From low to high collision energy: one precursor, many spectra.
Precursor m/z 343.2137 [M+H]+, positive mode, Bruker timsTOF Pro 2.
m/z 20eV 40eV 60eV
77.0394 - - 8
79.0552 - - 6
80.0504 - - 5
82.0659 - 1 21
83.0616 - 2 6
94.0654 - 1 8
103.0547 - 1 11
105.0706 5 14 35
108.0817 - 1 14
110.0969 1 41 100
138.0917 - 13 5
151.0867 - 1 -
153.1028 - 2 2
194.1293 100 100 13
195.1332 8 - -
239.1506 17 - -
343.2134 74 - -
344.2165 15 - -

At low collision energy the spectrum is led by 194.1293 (C10H16N3O+); at high energy, 110.0969 (C7H12N+) takes over.
Label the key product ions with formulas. 239.1506 C11H19N4O2+; 194.1293 C10H16N3O+; 138.0917 C8H12NO+; 110.0969 C7H12N+; 108.0817 C7H10N+; 105.0706 C8H9+; 103.0547 C8H7+; 82.0659 C5H8N+
Write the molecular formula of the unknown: C19H26N4O2
Please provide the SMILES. Cc1noc(C2CCCN(C(C)C(=O)NC(C)c3ccccc3)C2)n1
